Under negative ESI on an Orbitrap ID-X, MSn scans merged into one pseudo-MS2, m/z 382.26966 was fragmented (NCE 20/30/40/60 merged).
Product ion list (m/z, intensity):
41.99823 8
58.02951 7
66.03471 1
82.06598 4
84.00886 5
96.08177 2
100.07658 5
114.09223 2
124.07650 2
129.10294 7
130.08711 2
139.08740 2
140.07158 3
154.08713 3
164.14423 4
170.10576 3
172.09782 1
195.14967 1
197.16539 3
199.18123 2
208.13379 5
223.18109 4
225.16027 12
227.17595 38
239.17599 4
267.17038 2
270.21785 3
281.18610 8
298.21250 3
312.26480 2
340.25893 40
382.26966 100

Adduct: [M-H]-
Formula: C20H37N3O4
Smiles: CCCCC(C=O)NC(=O)C(CC(C)C)NC(=O)C(CC(C)C)NC(C)=O
Name: Calpain inhibitor I
